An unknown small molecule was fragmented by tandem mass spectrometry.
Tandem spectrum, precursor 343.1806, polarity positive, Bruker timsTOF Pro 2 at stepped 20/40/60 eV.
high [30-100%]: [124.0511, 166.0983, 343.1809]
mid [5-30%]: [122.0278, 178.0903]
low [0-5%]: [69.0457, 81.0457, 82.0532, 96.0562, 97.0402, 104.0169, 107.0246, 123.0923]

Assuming [M+H]+, what neutral mass results? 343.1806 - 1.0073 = 342.1733 Da.
Accurate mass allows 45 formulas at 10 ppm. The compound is C15H26N4O3S (+2.2 ppm, 5 rings plus double bonds).
Annotated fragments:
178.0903 C7H16NO2S+, loss of C8H11N3O
166.0983 C8H12N3O+, loss of C7H15NO2S
124.0511 C5H6N3O+, loss of C10H21NO2S
122.0278 C3H8NO2S+, loss of C12H19N3O
96.0562 C4H6N3+, loss of C11H21NO3S
So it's CC(C)c1nn(C)cc1NC(=O)N1CCC(C)(C)S(=O)(=O)CC1, which fits C15H26N4O3S.
